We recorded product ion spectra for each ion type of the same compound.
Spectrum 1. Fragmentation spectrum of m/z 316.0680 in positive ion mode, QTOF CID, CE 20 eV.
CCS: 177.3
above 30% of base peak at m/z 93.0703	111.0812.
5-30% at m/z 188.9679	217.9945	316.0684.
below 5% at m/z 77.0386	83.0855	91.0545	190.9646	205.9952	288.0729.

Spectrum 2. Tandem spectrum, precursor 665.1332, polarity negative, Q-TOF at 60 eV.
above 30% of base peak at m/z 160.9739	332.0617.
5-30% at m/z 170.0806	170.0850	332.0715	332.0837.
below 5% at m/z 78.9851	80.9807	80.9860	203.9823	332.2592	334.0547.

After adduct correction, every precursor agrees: 333.0713 from 316.0680 as [M+H-H2O]+; 333.0702 from 665.1332 as [2M-H]-.
{"formula": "C13H19NO5S2", "fragments": "from the [2M-H]- precursor, 170.0806 C8H12NO3-; 160.9739 C5H5O2S2-; 78.9851 CH3O2S-", "smiles": "C(C)(C)CC(CNC(=O)c1ccc(S(C)(=O)=O)s1)C(=O)O"}
